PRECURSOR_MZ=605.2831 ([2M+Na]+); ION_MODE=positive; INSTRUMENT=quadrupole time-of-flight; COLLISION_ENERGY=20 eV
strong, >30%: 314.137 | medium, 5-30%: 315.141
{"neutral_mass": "291.1471", "formula": "C16H21NO4", "precursor_ion": "C32H42N2NaO8+"}
